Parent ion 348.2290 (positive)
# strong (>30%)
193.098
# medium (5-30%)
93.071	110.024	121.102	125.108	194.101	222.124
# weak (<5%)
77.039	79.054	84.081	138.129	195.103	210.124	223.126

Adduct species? [M+H]+
Formulas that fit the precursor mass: C19H29N3O3 (+2.4 ppm), C17H31F2N3S (+3.0 ppm), C9H27F2N9O3 (+3.5 ppm), C13H30N7O2P (+5.4 ppm), C17H28F3N3O (+9.4 ppm); 19 CHNOPSFCl formulas within 10 ppm
MolecularFormula: C19H29N3O3
Annotated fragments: 222.124 C11H16N3O2+, 193.098 C10H13N2O2+, 138.129 C9H16N+, 125.108 C7H13N2+, 121.102 C9H13+, 93.071 C7H9+
Identify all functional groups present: amide; alcohol; piperidine; pyrimidine
Inferred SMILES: Cc1nc(C(C)(C)C)[nH]c(=O)c1C(=O)N1CCC2(O)CCCCC2C1
Which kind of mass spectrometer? Bruker timsTOF Pro 2
Energy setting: 40 eV
Collision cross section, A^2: 188.8
